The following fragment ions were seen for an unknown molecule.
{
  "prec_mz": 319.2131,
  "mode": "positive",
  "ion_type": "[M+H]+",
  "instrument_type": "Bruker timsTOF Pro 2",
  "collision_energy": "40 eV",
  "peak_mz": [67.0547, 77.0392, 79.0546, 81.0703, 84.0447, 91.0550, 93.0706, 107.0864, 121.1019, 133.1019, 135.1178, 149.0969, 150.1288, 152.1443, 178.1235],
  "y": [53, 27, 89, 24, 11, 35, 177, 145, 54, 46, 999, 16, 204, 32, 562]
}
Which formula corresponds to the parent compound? C17H26N4O2. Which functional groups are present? urea. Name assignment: N-[1-(5-methyl-1,2,4-oxadiazol-3-yl)propyl]-4-azatricyclo[4.3.1.1,3,8]undecane-4-carboxamide. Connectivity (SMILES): CCC(NC(=O)N1CC2CC3CC(C2)CC1C3)c1noc(C)n1.
